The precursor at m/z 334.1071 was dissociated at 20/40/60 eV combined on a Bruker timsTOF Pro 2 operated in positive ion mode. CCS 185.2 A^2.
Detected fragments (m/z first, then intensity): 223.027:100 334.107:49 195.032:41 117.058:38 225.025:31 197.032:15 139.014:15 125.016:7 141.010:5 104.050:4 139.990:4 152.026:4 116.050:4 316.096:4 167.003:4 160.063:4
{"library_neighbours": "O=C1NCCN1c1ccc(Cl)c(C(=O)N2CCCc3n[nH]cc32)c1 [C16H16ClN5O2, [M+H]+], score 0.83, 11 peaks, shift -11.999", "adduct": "[M+H]+", "candidate_formulas": "C15H16ClN5O2 (+1.7 ppm), C14H24NO2PS2 (+3.7 ppm), C10H24NO7PS (-3.9 ppm), C17H16FNO5 (-4.3 ppm), C18H20FNS2 (-6.9 ppm); 74 CHNOPSFCl formulas within 10 ppm", "formula": "C15H16ClN5O2", "diagnostic_ions": "125.016 = chlorobenzyl", "smiles": "CCn1cc(NC(=O)c2cc(N3CCNC3=O)ccc2Cl)cn1", "name": "2-chloro-N-(1-ethyl-1H-pyrazol-4-yl)-5-(2-oxoimidazolidin-1-yl)benzamide"}
